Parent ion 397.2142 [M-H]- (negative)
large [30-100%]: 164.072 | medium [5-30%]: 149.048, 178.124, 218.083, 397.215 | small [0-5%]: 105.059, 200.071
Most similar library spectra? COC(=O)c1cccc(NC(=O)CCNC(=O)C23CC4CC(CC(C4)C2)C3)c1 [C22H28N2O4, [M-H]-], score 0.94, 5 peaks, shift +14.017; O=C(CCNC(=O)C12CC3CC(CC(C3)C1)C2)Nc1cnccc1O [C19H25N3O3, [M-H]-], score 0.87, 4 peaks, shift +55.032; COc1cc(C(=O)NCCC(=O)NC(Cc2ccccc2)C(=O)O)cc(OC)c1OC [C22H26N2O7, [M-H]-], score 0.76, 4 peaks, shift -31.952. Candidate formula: C23H30N2O4. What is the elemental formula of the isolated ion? C23H29N2O4-. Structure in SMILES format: COC(=O)c1ccc(C)c(NC(=O)CCNC(=O)C23CC4CC(CC(C4)C2)C3)c1. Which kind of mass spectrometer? Bruker timsTOF Pro 2. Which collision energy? 40 eV. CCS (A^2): 203.0.
